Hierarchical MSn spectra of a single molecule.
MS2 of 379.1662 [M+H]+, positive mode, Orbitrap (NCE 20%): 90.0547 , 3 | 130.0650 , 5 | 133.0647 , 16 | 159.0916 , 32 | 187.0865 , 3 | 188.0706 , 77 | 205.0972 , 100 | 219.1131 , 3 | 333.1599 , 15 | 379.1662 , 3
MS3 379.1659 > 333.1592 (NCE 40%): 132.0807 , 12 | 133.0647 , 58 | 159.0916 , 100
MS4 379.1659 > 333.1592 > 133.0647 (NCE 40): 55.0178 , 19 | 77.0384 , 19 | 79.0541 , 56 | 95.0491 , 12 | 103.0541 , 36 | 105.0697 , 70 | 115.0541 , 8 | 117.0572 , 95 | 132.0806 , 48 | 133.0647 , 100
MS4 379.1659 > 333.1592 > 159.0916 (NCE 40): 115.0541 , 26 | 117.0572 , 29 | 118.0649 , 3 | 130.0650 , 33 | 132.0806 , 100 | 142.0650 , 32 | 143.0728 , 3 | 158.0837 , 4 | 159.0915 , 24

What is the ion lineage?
C22H23N2O4+ -(CH2O2)-> C21H21N2O2+ -(C12H12N2O)-> C9H9O+
C22H23N2O4+ -(CH2O2)-> C21H21N2O2+ -(C11H10O2)-> C10H11N2+
Composition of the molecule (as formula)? C22H22N2O4. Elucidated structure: O=C(CCc1ccc2c(c1)CCO2)NC(Cc1c[nH]c2ccccc12)C(=O)O.
